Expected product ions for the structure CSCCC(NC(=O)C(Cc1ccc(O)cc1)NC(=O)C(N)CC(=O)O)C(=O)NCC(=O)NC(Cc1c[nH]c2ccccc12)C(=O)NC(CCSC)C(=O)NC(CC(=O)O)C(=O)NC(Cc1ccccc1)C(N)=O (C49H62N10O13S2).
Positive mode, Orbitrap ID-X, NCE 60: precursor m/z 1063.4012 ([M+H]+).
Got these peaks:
peaks <- data.frame(masses = c(56.0495, 61.0108, 85.0399, 91.0544, 104.0530, 107.0495, 120.0812, 130.0654, 132.0811, 136.0761, 146.0605, 159.0923, 169.0767, 170.0611, 187.0876, 251.1040),
  heights = c(30, 32, 37, 43, 42, 21, 28, 53, 75, 95, 48, 100, 27, 27, 31, 41),
  assignment = c(NA, "C2H5S+", "C3H5N2O+", "C7H7+", NA, "C7H7O+", "C8H10N+", "C9H8N+", "C9H10N+", "C8H10NO+", "C9H8NO+", "C10H11N2+", NA, NA, NA, NA))
